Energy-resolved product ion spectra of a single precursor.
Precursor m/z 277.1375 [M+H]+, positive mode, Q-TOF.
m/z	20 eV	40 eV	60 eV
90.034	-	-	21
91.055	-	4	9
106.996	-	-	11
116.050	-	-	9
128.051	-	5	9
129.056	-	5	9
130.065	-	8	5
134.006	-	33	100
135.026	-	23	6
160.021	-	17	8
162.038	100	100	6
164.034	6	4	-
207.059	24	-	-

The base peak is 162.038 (C9H8NS+) when the collision energy is low and 134.006 (C7H4NS+) when it is high.
{"fragments": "207.059 C10H11N2OS+, 162.038 C9H8NS+, 160.021 C9H6NS+, 135.026 C8H7S+, 134.006 C7H4NS+, 106.996 C6H3S+", "formula": "C15H20N2OS", "smiles": "c1ccc(C#N)cc1SC(C)C(=O)NC(C)(C)CC", "name": "2-[(3-cyanophenyl)sulfanyl]-N-(2-methylbutan-2-yl)propanamide"}
